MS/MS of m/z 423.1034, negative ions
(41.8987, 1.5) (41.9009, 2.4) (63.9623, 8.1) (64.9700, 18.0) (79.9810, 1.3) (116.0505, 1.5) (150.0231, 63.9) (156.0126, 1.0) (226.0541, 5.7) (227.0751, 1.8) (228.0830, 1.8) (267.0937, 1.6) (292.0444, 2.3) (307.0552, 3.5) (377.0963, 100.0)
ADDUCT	[M+HCOO]-
FORMULA	C18H19FN2O4S
NEUTRAL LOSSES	CH2O2 (formic acid from the adduct) to 377.0963
SMILES	Cc1cc(NC(=O)c2cccc(S(=O)(=O)NC3CCOC3)c2)ccc1F
INSTRUMENT	Orbitrap ID-X, MSn scans merged into one pseudo-MS2
COLLISION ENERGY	stepped or merged NCE 15/20/40/60
